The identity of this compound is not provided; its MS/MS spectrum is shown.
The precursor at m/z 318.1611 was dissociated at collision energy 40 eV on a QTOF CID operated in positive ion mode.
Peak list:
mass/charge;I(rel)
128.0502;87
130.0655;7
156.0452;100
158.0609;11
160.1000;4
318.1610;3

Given [M+H]+, one obtains M = 318.1611 - 1.0073 = 317.1538 Da.
My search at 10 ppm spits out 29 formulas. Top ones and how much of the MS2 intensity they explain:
C17H20FN3O2 -0.4 ppm, 100%
C20H19N3O +3.2 ppm, 100%
C13H16FN9 +8.1 ppm, 100%
Fragment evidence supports C20H19N3O and C13H16FN9 equally; accepted formula C20H19N3O at +3.2 ppm with RDBE 13.
Assigned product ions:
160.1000 C10H12N2+, loss of C10H8NO
158.0609 C10H8NO+, loss of C10H12N2
156.0452 C10H6NO+, loss of C10H14N2
130.0655 C9H8N+, loss of C11H12N2O
128.0502 C9H6N+, loss of C11H14N2O
Cleavage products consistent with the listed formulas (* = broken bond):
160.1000 *N1CCN(c2ccccc2)CC1
158.0609 *C(=O)c1cncc2ccccc12
156.0452 *C(=O)c1cncc2ccccc12
130.0655 *c1cncc2ccccc12
Taken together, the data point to O=C(c1cncc2ccccc12)N1CCN(c2ccccc2)CC1 (C20H19N3O).
